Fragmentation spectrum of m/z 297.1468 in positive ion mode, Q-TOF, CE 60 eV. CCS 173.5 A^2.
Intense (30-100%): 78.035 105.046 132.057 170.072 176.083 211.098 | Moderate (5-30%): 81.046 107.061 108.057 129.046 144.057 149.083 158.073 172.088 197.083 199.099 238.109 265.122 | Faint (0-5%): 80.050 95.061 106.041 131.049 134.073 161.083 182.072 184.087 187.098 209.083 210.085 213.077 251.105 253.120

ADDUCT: [M+H]+
NEUTRAL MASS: 296.1386
FORMULA: C15H16N6O
FRAGMENTS: 170.072 C10H8N3+, 158.073 C9H8N3+, 108.057 C5H6N3+, 81.046 C4H5N2+, 78.035 C5H4N+
GROUPS: alcohol; pyridine; pyrazole; pyrimidine
SMILES: Cc1cc(Nc2cnn(CCO)c2)nc(-c2ccccn2)n1
